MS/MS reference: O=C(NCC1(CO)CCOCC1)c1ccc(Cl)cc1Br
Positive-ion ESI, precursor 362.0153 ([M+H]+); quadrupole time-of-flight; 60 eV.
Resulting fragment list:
{216.9059, 55} C7H3BrClO+|{188.9113, 35} C6H3BrCl+|{109.9929, 100} C6H3Cl+|{109.9886, 16}.
